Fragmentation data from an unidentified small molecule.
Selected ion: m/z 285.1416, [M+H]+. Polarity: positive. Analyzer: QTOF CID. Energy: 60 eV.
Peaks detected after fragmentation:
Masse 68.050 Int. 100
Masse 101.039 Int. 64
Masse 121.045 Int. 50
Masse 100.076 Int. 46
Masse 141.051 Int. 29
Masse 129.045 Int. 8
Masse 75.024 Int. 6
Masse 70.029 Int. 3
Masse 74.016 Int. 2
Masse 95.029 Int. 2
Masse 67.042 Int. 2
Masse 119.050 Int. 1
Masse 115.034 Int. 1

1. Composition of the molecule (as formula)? C14H18F2N2O2
2. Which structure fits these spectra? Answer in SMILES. COC1CNC(C(=O)NCCc2c(F)cccc2F)C1
3. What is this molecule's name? (2S,4S)-N-[2-(2,6-difluorophenyl)ethyl]-4-methoxypyrrolidine-2-carboxamide
